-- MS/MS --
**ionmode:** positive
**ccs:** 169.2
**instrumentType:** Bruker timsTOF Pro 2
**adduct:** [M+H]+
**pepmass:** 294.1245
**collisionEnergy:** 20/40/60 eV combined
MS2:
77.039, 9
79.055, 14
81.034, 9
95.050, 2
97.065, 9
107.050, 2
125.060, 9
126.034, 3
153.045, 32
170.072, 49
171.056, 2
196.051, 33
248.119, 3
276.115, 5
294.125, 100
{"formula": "C17H15N3O2", "groups": "amide, nitrile, benzene ring, pyridine", "smiles": "N#Cc1cc(NC(=O)C2CC3CCC2O3)nc2ccccc12"}
